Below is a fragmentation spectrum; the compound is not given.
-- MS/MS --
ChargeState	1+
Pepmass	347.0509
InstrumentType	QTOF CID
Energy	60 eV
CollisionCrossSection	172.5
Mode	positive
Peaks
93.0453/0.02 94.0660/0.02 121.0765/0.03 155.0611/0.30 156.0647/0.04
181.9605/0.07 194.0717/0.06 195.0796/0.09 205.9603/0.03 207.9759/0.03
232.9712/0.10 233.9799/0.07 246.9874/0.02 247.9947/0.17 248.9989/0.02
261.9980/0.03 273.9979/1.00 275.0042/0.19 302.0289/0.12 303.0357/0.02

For [M+H]+ the neutral molecule weighs 347.0509 - 1.0073 = 346.0436.
The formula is C15H15BrN4O (+2.0 ppm, RDBE 10).
Interpretation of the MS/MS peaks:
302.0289 C14H13BrN3+, loss of formamide (or NH3 + CO) (CH3NO)
273.9979 C12H9BrN3+, loss of C3H7NO
261.9980 C11H9BrN3+, loss of C4H7NO
233.9799 C10H7BrN2+, loss of C5H9N2O
232.9712 C10H6BrN2+, loss of C5H10N2O
194.0717 C12H8N3+, loss of C3H8BrNO
155.0611 C10H7N2+, loss of C5H9BrN2O
Assign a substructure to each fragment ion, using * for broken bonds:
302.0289 *C1CCCN1c1ccnc(-c2ccc(Br)cc2)n1
273.9979 *CCN(*)c1ccnc(-c2ccc(Br)cc2)n1
261.9980 *CN(*)c1ccnc(-c2ccc(Br)cc2)n1
233.9799 *c1ccnc(-c2ccc(Br)cc2)n1
The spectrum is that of (2S)-1-[2-(4-bromophenyl)pyrimidin-4-yl]pyrrolidine-2-carboxamide, C15H15BrN4O, SMILES NC(=O)C1CCCN1c1ccnc(-c2ccc(Br)cc2)n1.
